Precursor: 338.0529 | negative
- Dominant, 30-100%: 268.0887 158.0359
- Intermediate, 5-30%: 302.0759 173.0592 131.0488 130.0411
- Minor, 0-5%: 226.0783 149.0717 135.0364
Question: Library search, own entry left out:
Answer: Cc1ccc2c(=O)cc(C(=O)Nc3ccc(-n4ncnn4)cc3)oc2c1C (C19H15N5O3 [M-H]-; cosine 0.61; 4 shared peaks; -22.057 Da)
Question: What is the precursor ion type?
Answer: [M+Cl]-
Question: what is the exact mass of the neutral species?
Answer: 303.0842
Question: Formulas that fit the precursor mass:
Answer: C12H12F3N3O3 (+1.4 ppm), C9H17Cl2F2N5 (+2.0 ppm), C10H14F5N3S (+2.1 ppm), C15H14FN3OS (-2.2 ppm), C16H15FNO2P (+3.5 ppm); 25 CHNOPSFCl formulas within 5 ppm
Question: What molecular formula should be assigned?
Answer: C15H14FN3OS
Question: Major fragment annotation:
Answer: 302.0759 C15H13FN3OS-, 149.0717 C8H9N2O-
Question: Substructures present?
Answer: amide, aniline nitrogen, benzene ring, aryl fluoride
Question: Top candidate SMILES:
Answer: CC(=O)Nc1ccc(NC(=S)Nc2ccc(F)cc2)cc1
Question: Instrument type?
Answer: Orbitrap ID-X, MSn scans merged into one pseudo-MS2
Question: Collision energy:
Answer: merged NCE 15/20/40/60
